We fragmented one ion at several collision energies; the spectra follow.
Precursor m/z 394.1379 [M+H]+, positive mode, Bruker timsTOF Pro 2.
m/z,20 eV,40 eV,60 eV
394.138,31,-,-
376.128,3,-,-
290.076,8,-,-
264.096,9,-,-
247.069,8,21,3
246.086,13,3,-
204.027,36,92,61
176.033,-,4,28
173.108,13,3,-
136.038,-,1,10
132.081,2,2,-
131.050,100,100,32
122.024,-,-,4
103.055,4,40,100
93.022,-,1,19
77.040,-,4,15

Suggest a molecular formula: C19H18F3N3O3. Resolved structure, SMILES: O=C1CC(c2ccccc2)N(C(=O)c2ccc(OCC(F)(F)F)nc2)CCN1. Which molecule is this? 7-phenyl-1-[6-(2,2,2-trifluoroethoxy)pyridine-3-carbonyl]-1,4-diazepan-5-one.
